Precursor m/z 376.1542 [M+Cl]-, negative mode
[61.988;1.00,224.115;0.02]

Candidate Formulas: C18H31NOS2 (+0.3 ppm), C18H23N5O2 (-1.1 ppm), C13H23F4N5O (+2.7 ppm), C15H32FNO2S2 (-3.1 ppm), C12H29Cl2N7 (-4.0 ppm); 16 CHNOPSFCl formulas within 5 ppm
Formula: C18H23N5O2
Groups: amide, lactam, benzene ring
Smiles: Cn1nnc2cc(C(=O)NC3CC(=O)N(C4CCCCC4)C3)ccc21
Instrument: Orbitrap ID-X
Collision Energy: NCE 15%
